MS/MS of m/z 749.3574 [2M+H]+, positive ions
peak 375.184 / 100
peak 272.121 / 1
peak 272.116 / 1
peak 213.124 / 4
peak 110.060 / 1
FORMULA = C19H23FN4O3
SMILES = O=C1CC(CNC(=O)C(C)OC)C(c2cnn(-c3ccc(F)cc3)c2)N1C
INSTRUMENT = Bruker timsTOF Pro 2
COLLISION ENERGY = 20 eV
CCS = 293.2
